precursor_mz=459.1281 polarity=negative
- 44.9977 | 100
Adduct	[M+HCOO]-
Candidate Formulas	C15H28Cl2F4N2S (+3.0 ppm), C22H22O8 (-3.8 ppm), C15H22ClF3N4O4 (+4.2 ppm); 101 CHNOPSFCl formulas within 5 ppm
Formula	C22H22O8
Smiles	COc1cc(C2c3cc4c(cc3C(O)C3COC(=O)C23)OCO4)cc(OC)c1OC
Name	podophyllotoxin
Instrument	Orbitrap ID-X
Collision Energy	NCE 15
